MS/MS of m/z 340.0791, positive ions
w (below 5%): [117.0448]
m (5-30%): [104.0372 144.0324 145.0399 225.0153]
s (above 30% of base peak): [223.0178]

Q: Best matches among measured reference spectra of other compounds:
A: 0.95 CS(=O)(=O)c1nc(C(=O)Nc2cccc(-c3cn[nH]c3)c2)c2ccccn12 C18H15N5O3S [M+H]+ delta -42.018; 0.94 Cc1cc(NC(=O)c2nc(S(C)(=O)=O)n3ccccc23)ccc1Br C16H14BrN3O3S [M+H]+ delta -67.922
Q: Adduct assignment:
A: [M+H]+
Q: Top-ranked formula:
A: C14H17N3O3S2
Q: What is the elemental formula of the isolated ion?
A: C14H18N3O3S2+
Q: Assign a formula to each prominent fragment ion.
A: 223.0178 C9H7N2O3S+, 145.0399 C8H5N2O+, 144.0324 C8H4N2O+
Q: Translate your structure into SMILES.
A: CS(=O)(=O)c1nc(C(=O)N2CCCSCC2)c2ccccn12
Q: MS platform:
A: Bruker timsTOF Pro 2
Q: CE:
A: 40 eV
Q: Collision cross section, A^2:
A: 175.0
